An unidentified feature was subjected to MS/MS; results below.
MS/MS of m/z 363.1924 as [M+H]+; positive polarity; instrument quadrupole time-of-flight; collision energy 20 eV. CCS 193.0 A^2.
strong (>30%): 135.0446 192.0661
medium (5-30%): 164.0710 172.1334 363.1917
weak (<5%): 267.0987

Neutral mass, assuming [M+H]+: 363.1924 - 1.0073 = 362.1851 Da.
Neutral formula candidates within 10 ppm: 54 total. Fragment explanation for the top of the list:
C19H26N2O5 +2.6 ppm, 100%
C17H28F2N2O2S +3.2 ppm, 100%
C17H23FN6O2 -4.2 ppm, 99%
C18H27N4O2P -5.6 ppm, 100%
C12H26F4N6S -6.8 ppm, 92%
Equal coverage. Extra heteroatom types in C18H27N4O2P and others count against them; C19H26N2O5 stands (+2.6 ppm, RDBE 8).
Main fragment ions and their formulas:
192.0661 C10H10NO3+, loss of C9H17NO2
172.1334 C9H18NO2+, loss of C10H9NO3
164.0710 C9H10NO2+, loss of C10H17NO3
135.0446 C8H7O2+, loss of C11H20N2O3; methylenedioxybenzyl or methoxybenzoyl
Fragment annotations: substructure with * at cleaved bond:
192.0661 *C(=O)CNC(=O)c1ccc(OC)cc1
172.1334 *OCC(=O)NC1CCCCC1C
164.0710 *CNC(=O)c1ccc(OC)cc1
135.0446 *C(=O)c1ccc(OC)cc1
With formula C19H26N2O5, the structure that explains the spectrum is COc1ccc(C(=O)NCC(=O)OCC(=O)NC2CCCCC2C)cc1.
Caveat: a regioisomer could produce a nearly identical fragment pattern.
